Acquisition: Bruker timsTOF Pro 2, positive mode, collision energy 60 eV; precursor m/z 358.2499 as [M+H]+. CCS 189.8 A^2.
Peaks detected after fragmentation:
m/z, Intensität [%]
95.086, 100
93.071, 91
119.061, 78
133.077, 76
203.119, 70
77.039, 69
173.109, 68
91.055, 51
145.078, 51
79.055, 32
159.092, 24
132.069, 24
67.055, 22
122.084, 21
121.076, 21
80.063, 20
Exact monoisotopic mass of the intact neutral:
357.2416
Chemical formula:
C21H31N3O2
Precursor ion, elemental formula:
C21H32N3O2+
Ring/double-bond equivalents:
8
Substructure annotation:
amide, alcohol, aniline nitrogen, benzene ring, piperidine
In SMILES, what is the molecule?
O=C(CNc1ccccc1N1CCC(CO)CC1)NC(C1CC1)C1CC1
